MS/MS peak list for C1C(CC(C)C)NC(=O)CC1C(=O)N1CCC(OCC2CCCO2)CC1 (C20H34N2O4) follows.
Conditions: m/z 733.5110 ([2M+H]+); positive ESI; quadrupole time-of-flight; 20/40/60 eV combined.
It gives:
m/z|Relative
84.0818|3
182.1176|4
209.1297|2
265.1915|13
367.2604|100
Collision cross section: 280.2
